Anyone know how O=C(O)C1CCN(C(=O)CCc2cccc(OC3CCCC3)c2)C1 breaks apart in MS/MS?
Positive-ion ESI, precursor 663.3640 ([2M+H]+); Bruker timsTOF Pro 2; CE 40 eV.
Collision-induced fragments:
strong (>30%): 332.1858 [C19H26NO4+] 264.1232 [C14H18NO4+] 116.0705 [C5H10NO2+]
medium (5-30%): 149.0602 [C9H9O2+]
